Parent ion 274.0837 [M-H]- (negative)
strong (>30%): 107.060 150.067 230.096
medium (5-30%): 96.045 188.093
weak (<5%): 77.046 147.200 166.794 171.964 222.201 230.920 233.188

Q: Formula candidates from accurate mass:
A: C13H13N3O4 (+1.3 ppm), C8H16F3N3O2S (-2.0 ppm), C7H19Cl2N5O2 (-2.2 ppm), C8H14ClN7O2 (+4.5 ppm), C12H16F2NO2P (+8.4 ppm); 28 CHNOPSFCl formulas within 10 ppm
Q: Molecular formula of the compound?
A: C13H13N3O4
Q: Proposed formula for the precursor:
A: C13H12N3O4-
Q: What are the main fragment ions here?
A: 150.067 C7H8N3O-; 107.060 C6H7N2-; 96.045 C5H6NO-
Q: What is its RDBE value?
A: 9
Q: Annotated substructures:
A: carboxylic acid, amide, furan, pyrazole
Q: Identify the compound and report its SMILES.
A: O=C(NCc1ccc(C(=O)O)o1)c1cc(C2CC2)[nH]n1
Q: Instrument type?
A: Bruker timsTOF Pro 2
Q: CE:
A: 20 eV
